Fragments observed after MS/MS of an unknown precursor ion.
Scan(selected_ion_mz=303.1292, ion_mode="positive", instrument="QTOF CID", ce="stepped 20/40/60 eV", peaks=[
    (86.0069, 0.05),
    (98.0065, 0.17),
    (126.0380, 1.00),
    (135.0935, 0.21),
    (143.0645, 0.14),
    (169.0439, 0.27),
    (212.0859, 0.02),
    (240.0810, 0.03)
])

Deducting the [M+H]+ adduct from the precursor gives 303.1292 - 1.0073 = 302.1219 Da.
Mass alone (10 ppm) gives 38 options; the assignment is C12H19FN4O2S, error +2.1 ppm, RDBE 5.
Given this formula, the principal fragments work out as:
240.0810 C10H14N3O2S+, loss of C2H6FN
135.0935 C5H12FN2O+, loss of C7H8N2OS
Likely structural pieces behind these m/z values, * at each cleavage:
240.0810 *C(=O)C(C)NC(=O)NC(CC)c1nccs1
135.0935 *NC(C)C(=O)NCCF
The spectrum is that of N-(2-fluoroethyl)-2-({[1-(1,3-thiazol-2-yl)propyl]carbamoyl}amino)propanamide, C12H19FN4O2S, SMILES CCC(NC(=O)NC(C)C(=O)NCCF)c1nccs1.
